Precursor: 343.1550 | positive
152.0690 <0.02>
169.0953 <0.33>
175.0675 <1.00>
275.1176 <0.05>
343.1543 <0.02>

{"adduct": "[M+H]+", "formula": "C16H18F4N4", "precursor_ion": "C16H19F4N4+", "rdbe": "8", "groups": "secondary amine; tertiary amine; benzene ring; pyrrolidine; imidazole; trifluoromethyl; aryl fluoride", "name": "N-[(4-fluorophenyl)(1H-imidazol-2-yl)methyl]-1-(2,2,2-trifluoroethyl)pyrrolidin-3-amine", "smiles": "Fc1ccc(C(NC2CCN(CC(F)(F)F)C2)c2ncc[nH]2)cc1", "instrument": "Bruker timsTOF Pro 2", "collision_energy": "20 eV", "ccs": "171.9"}
